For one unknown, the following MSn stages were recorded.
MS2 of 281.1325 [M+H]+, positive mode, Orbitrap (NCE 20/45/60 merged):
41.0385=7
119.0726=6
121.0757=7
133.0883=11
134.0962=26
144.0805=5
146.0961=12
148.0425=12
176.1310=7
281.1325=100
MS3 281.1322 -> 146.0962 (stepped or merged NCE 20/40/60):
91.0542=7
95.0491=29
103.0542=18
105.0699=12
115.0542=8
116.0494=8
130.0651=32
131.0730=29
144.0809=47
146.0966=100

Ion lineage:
C14H21N2O2S+ -(C4H9NO2S)-> C10H12N+
1. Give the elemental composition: C14H20N2O2S
2. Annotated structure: CN1CCN(S(=O)(=O)C2CC2)C(c2ccccc2)C1
